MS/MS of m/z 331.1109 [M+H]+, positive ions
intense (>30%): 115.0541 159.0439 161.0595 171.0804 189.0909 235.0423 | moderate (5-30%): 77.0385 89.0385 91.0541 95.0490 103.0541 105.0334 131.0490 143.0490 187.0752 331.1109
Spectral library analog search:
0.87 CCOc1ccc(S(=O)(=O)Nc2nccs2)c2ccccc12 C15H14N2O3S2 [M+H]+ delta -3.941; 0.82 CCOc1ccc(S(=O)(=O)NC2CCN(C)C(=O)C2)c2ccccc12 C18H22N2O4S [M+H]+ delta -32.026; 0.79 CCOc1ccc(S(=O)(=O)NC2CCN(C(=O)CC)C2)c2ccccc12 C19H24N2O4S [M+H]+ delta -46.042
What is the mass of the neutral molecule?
330.1038
Anyone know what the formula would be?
C17H18N2O3S
For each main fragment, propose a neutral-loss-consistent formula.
235.0423 C12H11O3S+; 171.0804 C12H11O+; 115.0541 C9H7+
What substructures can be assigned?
benzene ring, imidazole
Putative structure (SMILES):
CCOc1ccc(S(=O)(=O)n2ccnc2CC)c2ccccc12
Which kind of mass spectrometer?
Orbitrap ID-X, MSn scans merged into one pseudo-MS2
Energy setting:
stepped or merged NCE 15/20/30/40/60
